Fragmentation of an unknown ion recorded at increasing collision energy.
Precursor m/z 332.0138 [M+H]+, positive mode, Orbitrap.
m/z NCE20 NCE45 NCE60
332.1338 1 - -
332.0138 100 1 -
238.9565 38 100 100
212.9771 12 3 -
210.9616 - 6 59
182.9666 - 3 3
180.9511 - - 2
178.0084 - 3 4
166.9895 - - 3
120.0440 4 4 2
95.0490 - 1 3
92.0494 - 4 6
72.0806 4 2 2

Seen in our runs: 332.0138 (C16H11ClNO3S+) tops the low-energy scan, 238.9565 (C10H4ClO3S+) tops the high-energy scan.
MS2 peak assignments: 238.9565 C10H4ClO3S+, 212.9771 C9H6ClO2S+, 210.9616 C9H4ClO2S+. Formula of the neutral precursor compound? C16H10ClNO3S. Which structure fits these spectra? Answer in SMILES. O=C(Nc1ccccc1)c1sc2cc3c(cc2c1Cl)OCO3.
